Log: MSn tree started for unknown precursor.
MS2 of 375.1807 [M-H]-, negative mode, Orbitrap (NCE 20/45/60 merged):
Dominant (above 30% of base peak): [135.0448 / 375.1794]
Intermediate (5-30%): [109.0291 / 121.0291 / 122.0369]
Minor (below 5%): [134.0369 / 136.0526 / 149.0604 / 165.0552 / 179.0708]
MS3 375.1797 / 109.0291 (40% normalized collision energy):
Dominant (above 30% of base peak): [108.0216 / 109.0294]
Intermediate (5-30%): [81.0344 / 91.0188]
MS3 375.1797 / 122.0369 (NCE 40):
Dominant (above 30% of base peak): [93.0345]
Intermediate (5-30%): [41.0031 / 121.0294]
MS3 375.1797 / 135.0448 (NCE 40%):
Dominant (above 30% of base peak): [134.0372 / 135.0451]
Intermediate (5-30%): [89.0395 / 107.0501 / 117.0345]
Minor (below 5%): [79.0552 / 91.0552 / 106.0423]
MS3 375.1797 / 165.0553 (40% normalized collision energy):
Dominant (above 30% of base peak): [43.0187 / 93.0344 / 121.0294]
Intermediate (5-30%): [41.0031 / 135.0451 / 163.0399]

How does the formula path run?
C21H27O6-, minus C15H22O4 gives C6H5O2-
C21H27O6-, minus C14H21O4 gives C7H6O2-
C21H27O6-, minus C13H20O4 gives C8H7O2-
C21H27O6-, minus C12H18O3 gives C9H9O3-
Molecular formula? C21H28O6
Which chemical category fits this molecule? Linear diarylheptanoids
Natural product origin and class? Shikimates and Phenylpropanoids / Diarylheptanoids
Structure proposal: COc1cc(CCC(O)CC(O)CCc2ccc(O)c(OC)c2)ccc1O
Compound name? 1,7-bis(4-hydroxy-3-methoxyphenyl)heptane-3,5-diol
From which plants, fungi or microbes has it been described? Zingiber officinale, Zingiber ottensii, Dioscorea oppositifolia, Dioscorea japonica
